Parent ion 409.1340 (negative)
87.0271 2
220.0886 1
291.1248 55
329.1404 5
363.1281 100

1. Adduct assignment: [M+HCOO]-
2. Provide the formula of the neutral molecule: C20H20N4OS
3. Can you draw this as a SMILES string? C=CCSCC(=O)NCc1cn(-c2ccccc2)nc1-c1ccncc1
4. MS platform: Bruker timsTOF Pro 2
5. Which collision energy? 20 eV
6. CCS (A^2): 200.2
